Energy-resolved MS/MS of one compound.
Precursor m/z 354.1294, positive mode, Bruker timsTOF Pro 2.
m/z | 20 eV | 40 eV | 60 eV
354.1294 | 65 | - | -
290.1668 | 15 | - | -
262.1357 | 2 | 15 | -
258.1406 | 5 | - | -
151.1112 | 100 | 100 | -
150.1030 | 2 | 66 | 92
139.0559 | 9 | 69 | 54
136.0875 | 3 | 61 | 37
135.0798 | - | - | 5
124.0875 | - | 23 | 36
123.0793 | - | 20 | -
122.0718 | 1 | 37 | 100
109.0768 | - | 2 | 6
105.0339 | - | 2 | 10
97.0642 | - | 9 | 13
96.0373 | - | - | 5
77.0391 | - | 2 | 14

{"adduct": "[M+H]+", "fragments": "150.1030 C8H12N3+; 139.0559 C8H8FO+; 136.0875 C7H10N3+; 123.0793 C8H11O+; 122.0718 C6H8N3+; 77.0391 C6H5+", "formula": "C16H20FN3O3S", "smiles": "COc1ccc(CS(=O)(=O)Cc2nnc(C3CCC3)n2C)cc1F"}
